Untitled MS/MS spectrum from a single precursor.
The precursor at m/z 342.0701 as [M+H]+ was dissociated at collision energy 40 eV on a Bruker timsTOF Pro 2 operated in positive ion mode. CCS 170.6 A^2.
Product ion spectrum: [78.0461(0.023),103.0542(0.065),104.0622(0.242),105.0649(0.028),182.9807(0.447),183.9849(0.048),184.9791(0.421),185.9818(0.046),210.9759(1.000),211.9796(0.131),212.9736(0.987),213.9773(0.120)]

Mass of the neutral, [M+H]+ basis: 342.0701 - 1.0073 = 341.0628 Da
The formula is C15H20BrNO3 (+0.5 ppm, RDBE 6).
Fragment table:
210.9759 C9H8BrO+, loss of C6H13NO2
182.9807 C8H8Br+, loss of C7H13NO3
104.0622 C8H8+, loss of C7H13BrNO3
103.0542 C8H7+, loss of C7H14BrNO3
Cleaved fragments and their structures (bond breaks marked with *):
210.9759 *C(=O)c1cc(C)c(Br)cc1C
182.9807 *c1cc(C)c(Br)cc1C
104.0622 *c1cc(C)c(*)cc1C
103.0542 *c1cc(C)c(*)cc1C
Output: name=[4-(4-bromo-2,5-dimethylbenzoyl)-5-methylmorpholin-2-yl]methanol; formula=C15H20BrNO3; smiles=Cc1cc(C(=O)N2CC(CO)OCC2C)c(C)cc1Br
